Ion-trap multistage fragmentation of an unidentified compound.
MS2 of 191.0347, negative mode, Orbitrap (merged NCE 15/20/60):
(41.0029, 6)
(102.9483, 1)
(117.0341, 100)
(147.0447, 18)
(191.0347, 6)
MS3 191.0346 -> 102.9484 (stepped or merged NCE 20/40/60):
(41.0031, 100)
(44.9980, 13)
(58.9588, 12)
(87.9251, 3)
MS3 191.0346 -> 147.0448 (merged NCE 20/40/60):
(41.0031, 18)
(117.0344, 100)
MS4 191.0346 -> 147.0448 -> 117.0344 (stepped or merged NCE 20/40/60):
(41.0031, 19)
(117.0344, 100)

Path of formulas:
C10H7O4- -(CO2)-> C9H7O2- -(CH2O)-> C8H5O-
adduct	[M-H]-
formula	C10H8O4
smiles	c1(C(=O)O)oc2ccccc2c1CO
